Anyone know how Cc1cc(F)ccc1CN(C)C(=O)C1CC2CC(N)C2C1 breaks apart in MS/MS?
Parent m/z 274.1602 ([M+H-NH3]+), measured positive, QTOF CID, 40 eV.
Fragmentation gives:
strong (>30%): 123.0610 [C8H8F+]
medium (5-30%): 103.0543 [C8H7+]
weak (<5%): 77.0386 [C6H5+]
